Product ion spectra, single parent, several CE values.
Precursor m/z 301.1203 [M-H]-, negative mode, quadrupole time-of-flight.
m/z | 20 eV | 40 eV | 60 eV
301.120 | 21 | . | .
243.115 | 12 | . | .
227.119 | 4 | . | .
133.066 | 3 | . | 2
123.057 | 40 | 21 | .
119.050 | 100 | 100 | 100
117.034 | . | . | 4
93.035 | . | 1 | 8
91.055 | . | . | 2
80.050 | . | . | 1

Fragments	243.115 C14H15N2O2-, 123.057 C6H7N2O-, 119.050 C8H7O-
Formula	C16H18N2O4
Smiles	C(C)(NC(=O)c1cccn1C)c1ccc(OCC(=O)O)cc1
